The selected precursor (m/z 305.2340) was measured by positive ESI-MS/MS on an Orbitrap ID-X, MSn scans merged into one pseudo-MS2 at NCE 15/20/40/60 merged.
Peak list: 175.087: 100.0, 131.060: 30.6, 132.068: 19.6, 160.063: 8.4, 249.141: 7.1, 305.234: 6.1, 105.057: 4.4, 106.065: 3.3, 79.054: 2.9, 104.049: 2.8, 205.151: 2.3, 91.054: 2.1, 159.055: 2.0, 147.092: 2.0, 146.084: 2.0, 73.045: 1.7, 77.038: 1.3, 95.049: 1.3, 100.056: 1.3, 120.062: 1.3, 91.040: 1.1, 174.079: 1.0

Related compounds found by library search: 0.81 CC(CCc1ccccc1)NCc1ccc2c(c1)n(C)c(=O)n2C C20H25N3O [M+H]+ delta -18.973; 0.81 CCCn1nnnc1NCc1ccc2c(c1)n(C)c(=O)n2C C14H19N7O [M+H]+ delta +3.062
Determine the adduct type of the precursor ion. [M+H]+
Possible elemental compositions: C17H28N4O (+1.4 ppm), C17H36S2 (+2.9 ppm), C15H33N2O2P (-4.1 ppm); 5 CHNOPSFCl formulas within 5 ppm
Which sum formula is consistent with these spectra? C17H28N4O
Neutral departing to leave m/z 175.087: C7H18N2
Based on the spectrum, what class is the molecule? Benzimidazoles
Structure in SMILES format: CCN(CC)CCCNCc1ccc2c(c1)n(C)c(=O)n2C
